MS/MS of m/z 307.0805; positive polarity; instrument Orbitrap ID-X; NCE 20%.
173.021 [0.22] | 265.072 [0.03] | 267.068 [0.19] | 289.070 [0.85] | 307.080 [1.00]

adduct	[M+H]+
neutral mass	306.0728
formula	C14H9F3N4O
precursor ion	C14H10F3N4O+
neutral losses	H2O (water) to 289.070
smiles	O=C(Nc1cccn2ncnc12)c1ccccc1C(F)(F)F
name	N-{[1,2,4]TRIAZOLO[1,5-A]PYRIDIN-8-YL}-2-(TRIFLUOROMETHYL)BENZAMIDE
